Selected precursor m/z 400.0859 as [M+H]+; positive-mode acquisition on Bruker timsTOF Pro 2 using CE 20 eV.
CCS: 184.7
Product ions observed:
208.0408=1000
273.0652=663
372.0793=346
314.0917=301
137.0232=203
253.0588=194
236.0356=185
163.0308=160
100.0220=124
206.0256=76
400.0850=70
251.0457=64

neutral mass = 399.0777
fragments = 314.0917 C14H12F4N3O+, 273.0652 C12H9F4N2O+, 253.0588 C12H8F3N2O+, 163.0308 C8H4FN2O+
formula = C16H13F4N5OS
rdbe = 11
smiles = Fc1cccc(-c2noc(C3(C(F)(F)F)CCN(Cc4cnns4)C3)n2)c1
